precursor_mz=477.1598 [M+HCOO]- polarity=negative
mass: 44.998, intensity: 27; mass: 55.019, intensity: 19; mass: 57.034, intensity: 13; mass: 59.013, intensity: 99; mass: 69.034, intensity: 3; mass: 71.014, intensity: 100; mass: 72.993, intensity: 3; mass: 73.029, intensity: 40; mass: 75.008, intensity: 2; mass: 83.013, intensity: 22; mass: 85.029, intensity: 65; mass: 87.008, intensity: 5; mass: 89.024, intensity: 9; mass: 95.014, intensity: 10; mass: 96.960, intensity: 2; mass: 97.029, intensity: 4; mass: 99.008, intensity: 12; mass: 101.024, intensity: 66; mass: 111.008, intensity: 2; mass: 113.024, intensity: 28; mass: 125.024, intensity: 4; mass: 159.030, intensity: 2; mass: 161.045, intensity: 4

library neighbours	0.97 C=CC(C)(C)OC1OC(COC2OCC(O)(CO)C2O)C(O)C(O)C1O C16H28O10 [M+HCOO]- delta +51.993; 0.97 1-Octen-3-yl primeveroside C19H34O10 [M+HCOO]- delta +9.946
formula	C19H28O11
fragments	101.024 C4H5O3-, 85.029 C4H5O2-, 73.029 C3H5O2-, 71.014 C3H3O2-, 59.013 C2H3O2-
name	Benzyl gentiobioside
smiles	C(OC1OC(COC2OC(CO)C(O)C(O)C2O)C(O)C(O)C1O)c1ccccc1
instrument	Orbitrap ID-X
collision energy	NCE 60%
